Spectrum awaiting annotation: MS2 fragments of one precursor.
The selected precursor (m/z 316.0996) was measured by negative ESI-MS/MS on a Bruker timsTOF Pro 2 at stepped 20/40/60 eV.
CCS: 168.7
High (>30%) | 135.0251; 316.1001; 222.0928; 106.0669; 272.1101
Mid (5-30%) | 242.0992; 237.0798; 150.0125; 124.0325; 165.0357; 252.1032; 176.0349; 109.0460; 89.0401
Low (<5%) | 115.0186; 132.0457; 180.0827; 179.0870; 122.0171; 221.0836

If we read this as [M-H]-, the neutral should be 316.0996 + 1.0073 = 317.1069 Da.
53 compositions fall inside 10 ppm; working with C17H16FNO4 (+1.7 ppm; RDBE 10).
Product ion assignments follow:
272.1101 C16H15FNO2-, loss of carbon dioxide (CO2)
242.0992 C15H13FNO-, loss of C2H2O3
237.0798 C15H11NO2-, loss of C2H4FO2
222.0928 C15H12NO-, loss of C2H3FO3
135.0251 C8H4FO-, loss of C9H11NO3
Spectrum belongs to 4-[2-(3-fluoro-4-methoxyphenyl)acetamido]-2-methylbenzoic acid (C17H16FNO4); structure given as COc1ccc(CC(=O)Nc2ccc(C(=O)O)c(C)c2)cc1F.
